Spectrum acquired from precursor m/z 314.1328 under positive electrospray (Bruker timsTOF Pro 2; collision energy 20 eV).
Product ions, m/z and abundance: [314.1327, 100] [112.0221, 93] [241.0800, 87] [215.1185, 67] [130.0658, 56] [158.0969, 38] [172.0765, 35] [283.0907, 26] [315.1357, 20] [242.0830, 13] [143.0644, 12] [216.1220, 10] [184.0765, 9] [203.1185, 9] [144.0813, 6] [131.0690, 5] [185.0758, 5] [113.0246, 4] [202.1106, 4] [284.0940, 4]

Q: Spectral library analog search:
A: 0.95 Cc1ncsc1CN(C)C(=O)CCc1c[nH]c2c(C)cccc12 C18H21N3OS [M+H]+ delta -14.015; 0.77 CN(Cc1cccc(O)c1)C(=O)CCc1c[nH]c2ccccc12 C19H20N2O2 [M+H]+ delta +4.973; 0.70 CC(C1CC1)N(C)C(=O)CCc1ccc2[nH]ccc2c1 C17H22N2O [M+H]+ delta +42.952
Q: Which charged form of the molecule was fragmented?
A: [M+H]+
Q: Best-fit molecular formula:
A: C17H19N3OS
Q: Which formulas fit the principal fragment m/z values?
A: 283.0907 C16H15N2OS+, 215.1185 C13H15N2O+, 172.0765 C11H10NO+, 130.0658 C9H8N+, 112.0221 C5H6NS+
Q: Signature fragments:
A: 130.0658 = indolylmethyl (quinolinium)
Q: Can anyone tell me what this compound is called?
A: 3-(1H-indol-3-yl)-N-methyl-N-[(4-methyl-1,3-thiazol-5-yl)methyl]propanamide
Q: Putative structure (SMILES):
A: Cc1ncsc1CN(C)C(=O)CCc1c[nH]c2ccccc12
